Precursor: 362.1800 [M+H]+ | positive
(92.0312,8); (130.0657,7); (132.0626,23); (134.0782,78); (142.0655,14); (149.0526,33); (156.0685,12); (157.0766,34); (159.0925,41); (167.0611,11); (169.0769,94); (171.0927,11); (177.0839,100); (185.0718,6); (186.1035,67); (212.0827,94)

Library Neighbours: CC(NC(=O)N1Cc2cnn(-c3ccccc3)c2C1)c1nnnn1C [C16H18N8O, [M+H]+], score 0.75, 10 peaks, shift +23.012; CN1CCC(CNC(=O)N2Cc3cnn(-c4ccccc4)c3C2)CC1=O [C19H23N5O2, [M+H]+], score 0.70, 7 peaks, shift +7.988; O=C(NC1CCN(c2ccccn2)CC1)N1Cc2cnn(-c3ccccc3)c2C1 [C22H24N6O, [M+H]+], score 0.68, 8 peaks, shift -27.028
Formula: C18H21F2N5O
Smiles: O=C(NC1CCN(CC(F)F)C1)N1Cc2cnn(-c3ccccc3)c2C1
Instrument: Bruker timsTOF Pro 2
Collision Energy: 40 eV
Ccs: 190.4
